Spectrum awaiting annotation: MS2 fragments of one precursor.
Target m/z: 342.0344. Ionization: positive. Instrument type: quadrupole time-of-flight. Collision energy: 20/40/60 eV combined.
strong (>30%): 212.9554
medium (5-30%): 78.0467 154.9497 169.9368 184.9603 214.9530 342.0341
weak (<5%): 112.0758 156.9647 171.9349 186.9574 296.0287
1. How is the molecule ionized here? [M+H]+
2. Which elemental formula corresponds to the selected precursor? C14H17BrNO4+
3. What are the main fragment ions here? 212.9554 C8H6BrO2+, 184.9603 C7H6BrO+, 169.9368 C6H3BrO+, 154.9497 C6H4Br+, 78.0467 C6H6+
4. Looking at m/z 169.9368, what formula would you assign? C6H3BrO+
5. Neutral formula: C14H16BrNO4
6. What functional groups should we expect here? carboxylic acid, amide, methoxy, benzene ring, pyrrolidine, aryl bromide
7. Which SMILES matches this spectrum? COc1ccc(Br)c(C(=O)N2CCC(C)(C(=O)O)C2)c1
8. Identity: 1-(2-bromo-5-methoxybenzoyl)-3-methylpyrrolidine-3-carboxylic acid
